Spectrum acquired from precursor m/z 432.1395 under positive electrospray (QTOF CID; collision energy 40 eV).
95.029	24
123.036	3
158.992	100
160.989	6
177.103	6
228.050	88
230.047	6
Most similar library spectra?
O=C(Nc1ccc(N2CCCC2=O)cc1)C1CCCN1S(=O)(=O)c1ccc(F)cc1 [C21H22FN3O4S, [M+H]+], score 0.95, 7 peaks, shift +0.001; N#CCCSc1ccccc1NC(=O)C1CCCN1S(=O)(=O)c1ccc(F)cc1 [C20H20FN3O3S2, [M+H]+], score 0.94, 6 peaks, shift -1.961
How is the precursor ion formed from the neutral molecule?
[M+H]+
Suggest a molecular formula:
C21H22FN3O4S
Compound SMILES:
O=C(Nc1cccc(N2CCCC2=O)c1)C1CCCN1S(=O)(=O)c1ccc(F)cc1
